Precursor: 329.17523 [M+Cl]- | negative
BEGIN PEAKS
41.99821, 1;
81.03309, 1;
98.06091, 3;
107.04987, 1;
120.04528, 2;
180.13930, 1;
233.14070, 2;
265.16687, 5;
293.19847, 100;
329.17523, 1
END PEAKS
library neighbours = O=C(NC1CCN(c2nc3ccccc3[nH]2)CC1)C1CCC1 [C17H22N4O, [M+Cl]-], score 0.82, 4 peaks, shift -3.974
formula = C15H26N4O2
precursor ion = C15H26ClN4O2-
fragments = 293.19847 C15H25N4O2-, 265.16687 C13H21N4O2-
groups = amide, methoxy
smiles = CCC(CC)(CNC(=O)C1(Cc2cn[nH]n2)CCC1)OC
instrument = Orbitrap ID-X
collision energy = merged NCE 15/20/60
